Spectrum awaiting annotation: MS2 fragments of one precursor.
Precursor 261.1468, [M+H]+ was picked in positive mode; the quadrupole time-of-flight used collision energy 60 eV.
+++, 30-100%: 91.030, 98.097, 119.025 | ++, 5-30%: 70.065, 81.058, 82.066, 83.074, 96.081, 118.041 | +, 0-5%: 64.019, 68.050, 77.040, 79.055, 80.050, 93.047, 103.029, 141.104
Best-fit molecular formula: C12H16N6O. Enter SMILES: CN1CCC(NC(=O)c2ccc3[nH]nnc3n2)CC1.
